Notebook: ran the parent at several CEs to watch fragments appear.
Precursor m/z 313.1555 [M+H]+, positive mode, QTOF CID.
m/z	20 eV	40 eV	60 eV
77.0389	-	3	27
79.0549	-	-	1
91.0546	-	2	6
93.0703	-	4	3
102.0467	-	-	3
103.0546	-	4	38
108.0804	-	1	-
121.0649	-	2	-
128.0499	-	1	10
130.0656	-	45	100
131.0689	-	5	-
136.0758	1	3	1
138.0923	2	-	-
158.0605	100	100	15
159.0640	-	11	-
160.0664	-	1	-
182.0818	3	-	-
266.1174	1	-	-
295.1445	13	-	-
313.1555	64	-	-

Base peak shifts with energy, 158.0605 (C10H8NO+) first, then 130.0656 (C9H8N+) at the top of the ramp.
- What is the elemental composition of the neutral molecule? C18H20N2O3
- What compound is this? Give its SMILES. Cn1ccc2c(C(=O)N3CCC4(CC3)CC4C(=O)O)cccc21
